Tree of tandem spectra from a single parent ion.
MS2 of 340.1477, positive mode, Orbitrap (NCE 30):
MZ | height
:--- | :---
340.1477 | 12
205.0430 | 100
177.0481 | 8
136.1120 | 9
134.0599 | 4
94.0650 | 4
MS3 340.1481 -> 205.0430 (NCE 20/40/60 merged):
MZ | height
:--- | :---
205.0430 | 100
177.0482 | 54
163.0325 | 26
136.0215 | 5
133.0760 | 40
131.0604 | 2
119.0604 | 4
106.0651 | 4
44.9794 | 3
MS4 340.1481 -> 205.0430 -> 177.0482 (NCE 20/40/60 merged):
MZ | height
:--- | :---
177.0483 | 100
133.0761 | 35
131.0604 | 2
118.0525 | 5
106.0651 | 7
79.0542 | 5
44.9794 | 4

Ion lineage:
C19H22N3OS+ -(C9H13N)-> C10H9N2OS+ -(CO)-> C9H9N2S+
Which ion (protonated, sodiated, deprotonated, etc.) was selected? [M+H]+. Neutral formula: C19H21N3OS. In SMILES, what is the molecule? Cc1cccc2[nH]c(SCC(=O)N(c3ccccc3)C(C)C)nc12.
